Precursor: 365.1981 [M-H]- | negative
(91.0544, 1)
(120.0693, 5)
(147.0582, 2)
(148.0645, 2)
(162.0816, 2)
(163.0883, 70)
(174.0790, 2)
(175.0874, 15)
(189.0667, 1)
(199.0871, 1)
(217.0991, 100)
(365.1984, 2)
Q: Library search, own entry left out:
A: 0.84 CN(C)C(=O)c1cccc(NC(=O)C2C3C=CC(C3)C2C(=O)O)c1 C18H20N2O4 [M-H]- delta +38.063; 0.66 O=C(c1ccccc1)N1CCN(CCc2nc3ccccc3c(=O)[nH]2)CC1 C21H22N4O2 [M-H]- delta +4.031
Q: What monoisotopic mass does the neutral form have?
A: 366.2056
Q: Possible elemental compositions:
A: C21H26N4O2 (-0.5 ppm), C14H31N4O5P (+5.9 ppm), C17H32ClFN2O3 (-8.7 ppm); 39 CHNOPSFCl formulas within 10 ppm
Q: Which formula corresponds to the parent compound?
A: C21H26N4O2
Q: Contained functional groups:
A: amide; primary amine; tertiary amine; benzene ring; pyrrolidine
Q: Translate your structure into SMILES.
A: c1cc(NC(C)=O)c(C)cc1NC(=O)C1CN(Cc2ccccc2)CC1N
Q: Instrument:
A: Bruker timsTOF Pro 2
Q: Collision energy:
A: 40 eV
Q: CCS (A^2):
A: 203.7
